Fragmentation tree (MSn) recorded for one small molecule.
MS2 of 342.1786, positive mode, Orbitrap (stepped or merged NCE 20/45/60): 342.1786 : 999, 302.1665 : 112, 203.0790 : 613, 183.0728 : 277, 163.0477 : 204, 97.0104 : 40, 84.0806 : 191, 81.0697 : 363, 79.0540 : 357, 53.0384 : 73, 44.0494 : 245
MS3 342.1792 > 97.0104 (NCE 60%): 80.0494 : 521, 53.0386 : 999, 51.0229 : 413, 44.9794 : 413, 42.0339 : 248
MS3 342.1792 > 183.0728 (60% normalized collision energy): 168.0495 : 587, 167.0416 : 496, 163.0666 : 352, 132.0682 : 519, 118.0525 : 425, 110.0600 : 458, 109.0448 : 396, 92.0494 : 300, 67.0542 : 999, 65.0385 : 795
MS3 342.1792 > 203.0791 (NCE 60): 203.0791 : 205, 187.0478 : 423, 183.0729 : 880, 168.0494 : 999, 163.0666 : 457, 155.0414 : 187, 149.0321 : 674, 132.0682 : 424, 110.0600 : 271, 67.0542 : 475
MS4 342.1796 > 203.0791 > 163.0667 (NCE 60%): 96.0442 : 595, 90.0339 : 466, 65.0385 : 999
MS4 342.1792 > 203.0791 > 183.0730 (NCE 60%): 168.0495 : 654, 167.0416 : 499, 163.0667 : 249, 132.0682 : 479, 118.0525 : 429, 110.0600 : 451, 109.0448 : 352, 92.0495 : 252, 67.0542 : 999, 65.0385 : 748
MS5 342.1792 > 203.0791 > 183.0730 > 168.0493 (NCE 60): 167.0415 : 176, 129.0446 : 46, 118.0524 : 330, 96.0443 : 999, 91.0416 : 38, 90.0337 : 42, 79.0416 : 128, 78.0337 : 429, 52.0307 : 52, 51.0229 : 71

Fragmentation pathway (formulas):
C17H23F3N3O+ -(C8H14FNO)-> C9H9F2N2+
C17H23F3N3O+ -(C8H13NO)-> C9H10F3N2+ -(F2H2)-> C9H8FN2+
C17H23F3N3O+ -(C8H13NO)-> C9H10F3N2+ -(FH)-> C9H9F2N2+ -(CH3)-> C8H6F2N2+
adduct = [M+H]+
formula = C17H22F3N3O
smiles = N(C)(CC1CCc2nc(C(F)(F)F)cn2C1)C(=O)CCCCC#C
